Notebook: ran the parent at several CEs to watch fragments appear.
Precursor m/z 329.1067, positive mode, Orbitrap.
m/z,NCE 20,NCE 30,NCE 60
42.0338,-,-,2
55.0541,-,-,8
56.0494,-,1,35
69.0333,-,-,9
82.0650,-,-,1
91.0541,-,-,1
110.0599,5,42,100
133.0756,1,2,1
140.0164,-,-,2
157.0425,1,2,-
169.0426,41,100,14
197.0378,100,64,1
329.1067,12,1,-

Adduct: [M+H]+
Formula: C16H16N4O2S
Smiles: Cc1ccc(-c2noc(CSc3nc(=O)c(C)c(C)[nH]3)n2)cc1
